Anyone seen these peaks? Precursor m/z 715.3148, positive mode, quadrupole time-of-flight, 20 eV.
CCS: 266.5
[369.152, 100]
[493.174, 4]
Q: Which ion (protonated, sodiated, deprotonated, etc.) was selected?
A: [2M+Na]+
Q: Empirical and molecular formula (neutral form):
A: C15H21F3N4O2
